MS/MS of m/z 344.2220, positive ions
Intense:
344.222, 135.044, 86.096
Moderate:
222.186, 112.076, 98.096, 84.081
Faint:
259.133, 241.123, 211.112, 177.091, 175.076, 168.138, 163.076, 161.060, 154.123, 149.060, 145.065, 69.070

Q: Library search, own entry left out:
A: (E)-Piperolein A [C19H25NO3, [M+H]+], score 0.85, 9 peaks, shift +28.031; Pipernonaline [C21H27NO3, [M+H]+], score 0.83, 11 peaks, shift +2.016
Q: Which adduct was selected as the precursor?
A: [M+H]+
Q: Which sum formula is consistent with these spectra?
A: C21H29NO3
Q: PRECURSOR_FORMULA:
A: C21H30NO3+
Q: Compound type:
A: Organoheterocyclic compounds / Benzodioxoles
Q: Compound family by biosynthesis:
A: Alkaloids / Lysine alkaloids / Piperidine alkaloids
Q: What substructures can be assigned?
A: amide, benzene ring, piperidine
Q: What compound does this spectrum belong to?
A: Piperoleine B
Q: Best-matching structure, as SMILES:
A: O=C(CCCCCCC=Cc1ccc2c(c1)OCO2)N1CCCCC1
Q: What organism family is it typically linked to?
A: Piperaceae
Q: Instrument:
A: Orbitrap ID-X
Q: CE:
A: NCE 30%
